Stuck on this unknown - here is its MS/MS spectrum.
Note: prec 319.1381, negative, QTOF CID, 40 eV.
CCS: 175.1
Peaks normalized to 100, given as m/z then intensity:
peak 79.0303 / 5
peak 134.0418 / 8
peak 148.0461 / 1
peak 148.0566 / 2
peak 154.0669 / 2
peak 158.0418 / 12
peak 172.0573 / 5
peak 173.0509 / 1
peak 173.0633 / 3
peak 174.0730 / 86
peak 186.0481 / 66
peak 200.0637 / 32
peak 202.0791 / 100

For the [M-H]- case the neutral comes to 319.1381 + 1.0073 = 320.1454 Da.
Elemental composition C16H18F2N4O (+1.6 ppm, RDBE 9), picked from 37 formulas within 10 ppm.
Peak-by-peak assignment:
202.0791 C11H9FN3-, loss of C5H8FNO
174.0730 C11H9FN-, loss of C5H8FN3O
172.0573 C11H7FN-, loss of C5H10FN3O
79.0303 C4H3N2-, loss of C12H14F2N2O
Which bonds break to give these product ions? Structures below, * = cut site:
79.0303 *c1c(C)cnn1*
Everything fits Cc1cnn(Cc2cc(F)ccc2F)c1NC(=O)NCC1CC1, a C16H18F2N4O molecule.
